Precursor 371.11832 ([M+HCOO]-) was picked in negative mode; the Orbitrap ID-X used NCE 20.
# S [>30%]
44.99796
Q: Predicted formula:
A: C17H18N4OS
Q: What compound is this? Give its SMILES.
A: OCCCn1c(SCc2ccccc2)nnc1-c1cccnc1
